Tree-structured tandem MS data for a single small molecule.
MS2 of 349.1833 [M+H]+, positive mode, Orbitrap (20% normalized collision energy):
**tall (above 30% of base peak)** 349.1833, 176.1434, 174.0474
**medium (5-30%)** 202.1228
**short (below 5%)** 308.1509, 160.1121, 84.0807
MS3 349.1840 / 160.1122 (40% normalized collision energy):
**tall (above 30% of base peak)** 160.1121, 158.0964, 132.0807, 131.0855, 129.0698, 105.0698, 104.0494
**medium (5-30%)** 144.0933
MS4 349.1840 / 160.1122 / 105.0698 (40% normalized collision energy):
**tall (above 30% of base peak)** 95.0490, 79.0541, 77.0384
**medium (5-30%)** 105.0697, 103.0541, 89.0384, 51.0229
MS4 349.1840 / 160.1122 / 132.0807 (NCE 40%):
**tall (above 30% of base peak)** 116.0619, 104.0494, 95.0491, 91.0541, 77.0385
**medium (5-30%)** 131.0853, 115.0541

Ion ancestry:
C18H23F2N4O+, minus C7H9F2N3O gives C11H14N+, minus C3H5N gives C8H9+
C18H23F2N4O+, minus C7H9F2N3O gives C11H14N+, minus C2H4 gives C9H10N+
Neutral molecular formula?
C18H22F2N4O
Identify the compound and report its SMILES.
Cc1ccccc1C1CCN(C(=O)Nc2ccn(CC(F)F)n2)CC1
